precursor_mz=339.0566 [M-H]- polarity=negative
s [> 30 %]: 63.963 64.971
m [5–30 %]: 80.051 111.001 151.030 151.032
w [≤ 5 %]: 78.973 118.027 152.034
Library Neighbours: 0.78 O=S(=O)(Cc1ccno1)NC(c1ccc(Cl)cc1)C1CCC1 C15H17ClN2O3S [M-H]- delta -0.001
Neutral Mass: 340.0648
Formula: C15H17ClN2O3S
Fragments: 151.032 C9H8Cl-, 111.001 C6H4Cl-, 80.051 C5H6N-, 78.973 HNO2S-, 64.971 HO2S-, 63.963 O2S-
Smiles: O=S(=O)(Cc1ccon1)NC(c1ccc(Cl)cc1)C1CCC1
Instrument: Bruker timsTOF Pro 2
Collision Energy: 60 eV
Ccs: 175.7
